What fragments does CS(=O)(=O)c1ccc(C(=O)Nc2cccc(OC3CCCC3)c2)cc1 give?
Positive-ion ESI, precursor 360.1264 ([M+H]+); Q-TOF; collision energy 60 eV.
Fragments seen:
m/z 65.0392(5) | 77.0394(3) | 91.0542(2) | 92.0256(10) | 93.0337(34) | 104.0257(5) | 107.0489(2) | 120.0210(5) | 121.0290(100) | 155.0158(3) | 183.0125(28)
